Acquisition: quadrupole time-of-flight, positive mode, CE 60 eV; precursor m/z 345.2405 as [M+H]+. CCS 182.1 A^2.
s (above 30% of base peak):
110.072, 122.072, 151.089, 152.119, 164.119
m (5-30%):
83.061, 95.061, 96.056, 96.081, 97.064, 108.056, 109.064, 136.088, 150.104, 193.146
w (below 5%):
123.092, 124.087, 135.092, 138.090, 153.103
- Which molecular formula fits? C18H28N6O
- Annotation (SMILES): Cn1nccc1C1OCCC1CNCCc1nnc2n1CCCCC2
